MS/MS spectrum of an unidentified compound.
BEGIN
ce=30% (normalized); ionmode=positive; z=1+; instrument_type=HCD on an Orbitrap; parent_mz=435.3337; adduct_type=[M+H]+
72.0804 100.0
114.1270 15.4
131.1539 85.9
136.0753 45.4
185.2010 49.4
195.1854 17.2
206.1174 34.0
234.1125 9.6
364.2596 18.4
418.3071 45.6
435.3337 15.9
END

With [M+H]+ as the ion type, we get M = 435.3337 - 1.0073 = 434.3264.
Formula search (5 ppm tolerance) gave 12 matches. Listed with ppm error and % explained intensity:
C17H42N10OS +0.1 ppm, 89%
C24H42N4O3 +1.7 ppm, 100%
C19H43ClN8O +3.7 ppm, 89%
Top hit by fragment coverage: C24H42N4O3 [+1.7 ppm, RDBE 6]
Main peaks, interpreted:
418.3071 C24H40N3O3+, loss of ammonia (H3N)
364.2596 C20H34N3O3+, loss of C4H9N
206.1174 C12H16NO2+, loss of C12H27N3O
195.1854 C12H23N2+, loss of C12H20N2O3
185.2010 C11H25N2+, loss of C13H18N2O3
136.0753 C8H10NO+, loss of C16H33N3O2; tyrosine immonium
131.1539 C7H19N2+, loss of C17H24N2O3
114.1270 C7H16N+, loss of C17H27N3O3
72.0804 C4H10N+, loss of C20H33N3O3
Conclusion: Philanthotoxin-74, C24H42N4O3, CCCC(=O)NC(Cc1ccc(O)cc1)C(=O)NCCCCCCCNCCCCN.
Class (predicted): Organic acids and derivatives > Carboxylic acids and derivatives > Amino acids, peptides, and analogues
